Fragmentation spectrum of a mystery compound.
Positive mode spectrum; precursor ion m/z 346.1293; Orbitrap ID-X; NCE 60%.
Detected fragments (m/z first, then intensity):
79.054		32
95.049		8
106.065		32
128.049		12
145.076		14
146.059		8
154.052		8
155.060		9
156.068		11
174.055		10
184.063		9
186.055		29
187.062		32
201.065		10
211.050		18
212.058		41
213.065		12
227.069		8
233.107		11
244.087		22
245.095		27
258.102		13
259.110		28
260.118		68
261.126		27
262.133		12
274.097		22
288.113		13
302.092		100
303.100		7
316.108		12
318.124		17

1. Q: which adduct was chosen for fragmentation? [M+H]+
2. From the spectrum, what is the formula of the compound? C19H15N5O2
3. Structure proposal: Cc1ccc(-n2nnnc2-c2cnc3cc4c(cc3c2C)OCO4)cc1
